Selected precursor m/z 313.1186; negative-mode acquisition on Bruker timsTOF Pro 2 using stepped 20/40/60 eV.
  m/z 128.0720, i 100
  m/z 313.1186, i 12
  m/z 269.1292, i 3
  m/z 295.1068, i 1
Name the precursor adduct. [M-H]-
Proposed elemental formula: C17H18N2O4
Best-matching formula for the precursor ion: C17H17N2O4-
Annotate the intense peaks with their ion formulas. 128.0720 C6H10NO2-
Q: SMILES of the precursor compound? O=C(O)C1CCCCN1C(=O)Cc1coc(-c2ccccc2)n1
